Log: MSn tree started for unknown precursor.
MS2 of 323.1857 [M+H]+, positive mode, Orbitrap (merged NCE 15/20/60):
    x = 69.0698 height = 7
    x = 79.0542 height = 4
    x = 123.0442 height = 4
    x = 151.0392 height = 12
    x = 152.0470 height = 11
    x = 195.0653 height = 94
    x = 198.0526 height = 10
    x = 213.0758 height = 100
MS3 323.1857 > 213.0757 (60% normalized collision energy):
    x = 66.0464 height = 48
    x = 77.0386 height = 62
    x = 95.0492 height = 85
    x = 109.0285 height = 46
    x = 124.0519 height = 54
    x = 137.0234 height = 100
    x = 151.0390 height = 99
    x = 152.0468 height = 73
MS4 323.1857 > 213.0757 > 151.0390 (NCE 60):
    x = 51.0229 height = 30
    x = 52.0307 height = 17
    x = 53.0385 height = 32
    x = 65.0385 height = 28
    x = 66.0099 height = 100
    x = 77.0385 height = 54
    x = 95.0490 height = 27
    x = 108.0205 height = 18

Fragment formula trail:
C18H27O5+ -(C8H14)-> C10H13O5+ -(C2H6O2)-> C8H7O3+
{"formula": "C18H26O5", "name": "3,5-dimethylcyclohexyl 2,4,5-trimethoxybenzoate", "smiles": "COc1cc(OC)c(C(=O)OC2CC(C)CC(C)C2)cc1OC"}
